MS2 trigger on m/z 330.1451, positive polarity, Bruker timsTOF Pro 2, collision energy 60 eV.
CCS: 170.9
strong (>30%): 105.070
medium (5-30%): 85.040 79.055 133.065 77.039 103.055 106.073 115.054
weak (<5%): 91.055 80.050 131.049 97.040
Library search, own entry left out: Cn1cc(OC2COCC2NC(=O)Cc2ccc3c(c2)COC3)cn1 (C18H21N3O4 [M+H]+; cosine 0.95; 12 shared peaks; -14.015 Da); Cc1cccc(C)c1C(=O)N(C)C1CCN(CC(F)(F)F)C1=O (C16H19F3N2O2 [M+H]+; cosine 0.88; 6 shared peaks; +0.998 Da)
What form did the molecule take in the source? [M+H]+
Molecular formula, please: C17H19N3O4
Precursor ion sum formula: C17H20N3O4+
Note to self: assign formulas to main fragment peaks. 105.070 C8H9+, 85.040 C3H5N2O+, 79.055 C6H7+
Double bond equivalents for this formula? 10
Known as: 2-(1,3-dihydro-2-benzofuran-5-yl)-N-[(3S,4S)-4-(1H-pyrazol-4-yloxy)oxolan-3-yl]acetamide
Report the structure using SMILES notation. O=C(Cc1ccc2c(c1)COC2)NC1COCC1Oc1cn[nH]c1
